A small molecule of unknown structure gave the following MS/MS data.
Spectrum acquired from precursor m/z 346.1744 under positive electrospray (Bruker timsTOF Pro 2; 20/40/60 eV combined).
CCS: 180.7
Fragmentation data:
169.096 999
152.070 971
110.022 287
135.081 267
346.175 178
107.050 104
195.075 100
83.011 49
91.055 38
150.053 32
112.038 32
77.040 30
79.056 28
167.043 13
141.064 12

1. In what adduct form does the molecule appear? [M+H]+
2. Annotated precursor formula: C16H23F3N3O2+
3. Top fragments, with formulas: 169.096 C6H12F3N2+, 152.070 C8H10NO2+, 110.022 C3H3F3N+
4. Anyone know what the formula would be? C16H22F3N3O2
5. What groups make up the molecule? tertiary amine; urea; benzene ring; pyrrolidine; trifluoromethyl
6. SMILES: c1cc(CNC(=O)NC2CCN(CC(F)(F)F)C2)cc(OCC)c1
7. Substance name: 1-[(3-ethoxyphenyl)methyl]-3-[1-(2,2,2-trifluoroethyl)pyrrolidin-3-yl]urea
